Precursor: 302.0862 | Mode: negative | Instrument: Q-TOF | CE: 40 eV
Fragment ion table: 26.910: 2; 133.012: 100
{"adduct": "[M-H]-", "formula": "C16H17NO3S", "smiles": "CC(CN(C(=O)c1cc2ccccc2s1)C1CC1)C(=O)O"}
